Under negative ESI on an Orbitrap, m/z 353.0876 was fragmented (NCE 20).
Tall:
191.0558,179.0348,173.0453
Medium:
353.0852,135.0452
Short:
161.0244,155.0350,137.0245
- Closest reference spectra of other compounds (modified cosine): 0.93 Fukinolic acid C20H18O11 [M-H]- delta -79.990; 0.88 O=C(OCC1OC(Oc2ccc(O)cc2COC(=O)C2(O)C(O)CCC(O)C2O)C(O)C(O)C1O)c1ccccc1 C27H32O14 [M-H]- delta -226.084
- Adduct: [M-H]-
- Which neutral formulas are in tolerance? C16H18O9 (-0.6 ppm), C17H17ClF2N2O2 (+0.6 ppm), C10H19FN6O3S2 (+1.3 ppm); 57 CHNOPSFCl formulas within 5 ppm
- Which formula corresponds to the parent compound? C16H18O9
- Label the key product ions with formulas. 191.0558 C7H11O6-, 179.0348 C9H7O4-, 173.0453 C7H9O5-
- Losses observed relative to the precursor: C9H6O3 (a caffeoyl unit) to 191.0558
- Anything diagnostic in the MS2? 191.0558 = quinate, 179.0348 = caffeate
- Structure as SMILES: O=C(C=Cc1ccc(O)c(O)c1)OC1C(O)CC(O)(C(=O)O)CC1O
